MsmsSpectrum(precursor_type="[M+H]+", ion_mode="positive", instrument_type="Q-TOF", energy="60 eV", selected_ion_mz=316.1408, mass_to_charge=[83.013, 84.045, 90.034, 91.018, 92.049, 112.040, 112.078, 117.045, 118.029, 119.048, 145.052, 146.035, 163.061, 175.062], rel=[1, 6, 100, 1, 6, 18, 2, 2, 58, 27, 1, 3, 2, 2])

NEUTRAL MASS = 315.1331
PRECURSOR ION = C15H18N5O3+
FRAGMENTS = 112.040 C5H6NO2+, 92.049 C6H6N+, 84.045 C4H6NO+
FORMULA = C15H17N5O3
RDBE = 10
GROUPS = amide, imide, benzene ring
SMILES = CCCN(C(=O)c1ccc2[nH]nnc2c1)C1CC(=O)N(C)C1=O
